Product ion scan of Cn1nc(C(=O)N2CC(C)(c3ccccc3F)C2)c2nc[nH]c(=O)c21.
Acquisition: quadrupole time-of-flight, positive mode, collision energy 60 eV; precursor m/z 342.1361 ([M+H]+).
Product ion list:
177.042 [100] C7H5N4O2+
121.052 [3]
109.045 [7] C7H6F+
106.041 [4]
94.040 [8]
79.029 [3]
